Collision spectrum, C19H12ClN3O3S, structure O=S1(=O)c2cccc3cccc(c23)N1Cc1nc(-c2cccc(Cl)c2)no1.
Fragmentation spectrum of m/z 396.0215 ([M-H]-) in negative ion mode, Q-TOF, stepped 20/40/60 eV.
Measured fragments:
mz,intensity,formula
152.049,5,
152.052,6,C11H6N-
168.045,100,
216.009,4,
216.013,8,C11H6NO2S-
396.028,5,
Collision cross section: 193.2
